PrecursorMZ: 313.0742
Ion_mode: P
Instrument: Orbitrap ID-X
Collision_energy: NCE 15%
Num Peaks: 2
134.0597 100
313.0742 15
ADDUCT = [M+H]+
FORMULA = C17H13ClN2O2
FRAGMENTS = 134.0597 C8H8NO+
SMILES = CN(C(=O)Oc1ccnc2cc(Cl)ccc12)c1ccccc1
NAME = 7-chloro-4-quinolinyl methyl(phenyl)carbamate
